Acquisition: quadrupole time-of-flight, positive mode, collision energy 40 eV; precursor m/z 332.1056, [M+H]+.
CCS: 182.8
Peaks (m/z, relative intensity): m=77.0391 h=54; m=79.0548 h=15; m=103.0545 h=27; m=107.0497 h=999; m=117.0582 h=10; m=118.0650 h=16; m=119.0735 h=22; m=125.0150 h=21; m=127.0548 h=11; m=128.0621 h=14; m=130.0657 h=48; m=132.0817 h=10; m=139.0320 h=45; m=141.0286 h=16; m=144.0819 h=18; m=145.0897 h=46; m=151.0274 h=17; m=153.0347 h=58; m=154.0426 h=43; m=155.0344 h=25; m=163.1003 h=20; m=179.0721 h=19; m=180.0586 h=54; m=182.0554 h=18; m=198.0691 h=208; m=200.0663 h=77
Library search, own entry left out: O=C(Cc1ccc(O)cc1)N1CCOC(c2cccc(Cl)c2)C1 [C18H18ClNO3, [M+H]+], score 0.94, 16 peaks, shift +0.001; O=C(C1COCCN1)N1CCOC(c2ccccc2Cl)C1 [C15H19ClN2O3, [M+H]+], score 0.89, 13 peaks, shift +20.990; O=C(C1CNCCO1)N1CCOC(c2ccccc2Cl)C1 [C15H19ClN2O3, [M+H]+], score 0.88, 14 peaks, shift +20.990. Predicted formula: C18H18ClNO3. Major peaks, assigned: 198.0691 C10H13ClNO+; 180.0586 C10H11ClN+; 130.0657 C9H8N+; 107.0497 C7H7O+; 77.0391 C6H5+. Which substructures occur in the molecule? amide; phenol; benzene ring; morpholine; aryl chloride. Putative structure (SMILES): O=C(Cc1ccc(O)cc1)N1CCOC(c2ccc(Cl)cc2)C1. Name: 1-[2-(4-chlorophenyl)morpholin-4-yl]-2-(4-hydroxyphenyl)ethan-1-one.
